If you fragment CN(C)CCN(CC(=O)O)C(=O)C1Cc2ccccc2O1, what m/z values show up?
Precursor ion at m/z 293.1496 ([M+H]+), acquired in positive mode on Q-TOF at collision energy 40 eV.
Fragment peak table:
Product m/z,abundance [%],assignment
73.0290,6,C3H5O2+
91.0550,31,C7H7+
102.0558,17,C4H8NO2+
119.0502,34,C8H7O+
130.0508,100,C5H8NO3+
147.0456,3,C9H7O2+
189.0785,2,C11H11NO2+
220.0978,7,C12H14NO3+
248.0924,38,C13H14NO4+
